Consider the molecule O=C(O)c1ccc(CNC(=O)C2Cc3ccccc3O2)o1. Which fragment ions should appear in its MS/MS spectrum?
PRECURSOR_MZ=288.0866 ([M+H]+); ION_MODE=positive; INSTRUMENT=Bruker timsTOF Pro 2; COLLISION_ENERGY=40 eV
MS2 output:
'125.0238' '100.0' C6H5O3+, '79.0184' '29.5' C5H3O+, '97.0289' '27.2' C5H5O2+, '119.0496' '23.9' C8H7O+, '91.0547' '23.7' C7H7+, '122.0243' '9.2' C6H4NO2+, '109.0289' '6.2' C6H5O2+, '96.0447' '3.2' C5H6NO+, '81.0339' '3.0' C5H5O+, '94.0296' '2.7' C5H4NO+, '197.0603' '2.6', '145.0282' '2.4' C9H5O2+, '69.0339' '2.2' C4H5O+, '103.0544' '2.1' C8H7+
CCS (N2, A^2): 166.5
